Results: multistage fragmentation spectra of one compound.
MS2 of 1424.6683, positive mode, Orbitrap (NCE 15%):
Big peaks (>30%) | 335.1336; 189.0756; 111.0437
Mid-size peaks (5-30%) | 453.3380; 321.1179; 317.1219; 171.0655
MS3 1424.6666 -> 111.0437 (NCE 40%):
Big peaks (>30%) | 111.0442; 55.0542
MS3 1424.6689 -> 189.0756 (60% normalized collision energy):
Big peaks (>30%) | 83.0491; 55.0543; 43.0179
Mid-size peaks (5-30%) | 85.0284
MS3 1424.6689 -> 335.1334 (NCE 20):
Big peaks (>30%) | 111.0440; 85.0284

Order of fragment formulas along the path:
C66H106NO32+ -(C58H93NO27)-> C8H13O5+
adduct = [M+NH4]+
formula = C66H102O32
smiles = C1CC(C)(C)CC2C3=CCC4C5(C)CCC(OC6OC(C(=O)O)C(O)C(O)C6OC6OC(CO)C(O)C(O)C6O)C(C)(C=O)C5CCC4(C)C3(C)CCC12C(=O)OC1OC(C)C(OC(C)=O)C(OC2OC(CO)C(O)C2O)C1OC1OC(C)C(OC2OCC(O)C(O)C2O)C(O)C1O
main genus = Gypsophila
